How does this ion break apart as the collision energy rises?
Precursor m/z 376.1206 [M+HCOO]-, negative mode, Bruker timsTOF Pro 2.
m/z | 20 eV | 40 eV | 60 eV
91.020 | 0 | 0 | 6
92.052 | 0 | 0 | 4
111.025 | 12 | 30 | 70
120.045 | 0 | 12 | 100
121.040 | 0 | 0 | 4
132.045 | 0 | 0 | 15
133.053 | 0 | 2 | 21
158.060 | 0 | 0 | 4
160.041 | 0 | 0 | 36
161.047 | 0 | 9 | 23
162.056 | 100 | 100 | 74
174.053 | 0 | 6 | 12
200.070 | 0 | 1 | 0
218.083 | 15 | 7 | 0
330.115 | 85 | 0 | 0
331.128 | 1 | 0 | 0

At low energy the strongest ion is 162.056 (C9H8NO2-), but at high energy 120.045 (C7H6NO-) outgrows it.
Q: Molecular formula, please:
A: C18H18FNO4
Q: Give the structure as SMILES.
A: O=C1CCc2ccc(OCC(O)COc3ccc(F)cc3)cc2N1
